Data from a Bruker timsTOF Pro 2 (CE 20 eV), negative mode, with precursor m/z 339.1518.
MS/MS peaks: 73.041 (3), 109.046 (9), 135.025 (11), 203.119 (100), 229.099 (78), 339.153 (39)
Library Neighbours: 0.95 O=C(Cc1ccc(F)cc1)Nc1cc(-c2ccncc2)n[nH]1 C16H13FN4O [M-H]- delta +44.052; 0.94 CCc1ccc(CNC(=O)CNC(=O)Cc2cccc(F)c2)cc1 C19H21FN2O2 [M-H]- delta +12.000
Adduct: [M-H]-
Formula: C20H21FN2O2
Fragments: 229.099 C13H13N2O2-, 203.119 C12H15N2O-, 135.025 C8H4FO-
Groups: amide; benzene ring; aryl fluoride
Smiles: O=C(Cc1cccc(F)c1)NCC(=O)NC1CCCc2ccccc21
